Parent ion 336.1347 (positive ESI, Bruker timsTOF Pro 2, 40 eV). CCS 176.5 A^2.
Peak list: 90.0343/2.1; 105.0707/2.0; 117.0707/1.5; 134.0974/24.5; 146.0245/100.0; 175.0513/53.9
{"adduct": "[M+H]+", "formula": "C19H17N3O3", "rdbe": "13", "smiles": "O=C(Cn1c(=O)[nH]c2ccccc2c1=O)N1CCc2ccccc2C1"}
